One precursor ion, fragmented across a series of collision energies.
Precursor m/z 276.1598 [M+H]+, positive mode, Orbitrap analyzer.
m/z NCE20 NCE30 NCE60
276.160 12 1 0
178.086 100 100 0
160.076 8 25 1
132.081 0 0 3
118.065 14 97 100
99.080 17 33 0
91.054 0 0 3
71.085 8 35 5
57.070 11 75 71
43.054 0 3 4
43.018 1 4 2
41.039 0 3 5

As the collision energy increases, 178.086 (C10H12NO2+) gives way to 118.065 (C8H8N+) as the dominant ion.
{"fragments": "178.086 C10H12NO2+, 160.076 C10H10NO+, 118.065 C8H8N+, 99.080 C6H11O+, 71.085 C5H11+, 57.070 C4H9+", "formula": "C16H21NO3", "smiles": "CC(C)(C)CC(=O)N1CC(CC(=O)O)c2ccccc21"}
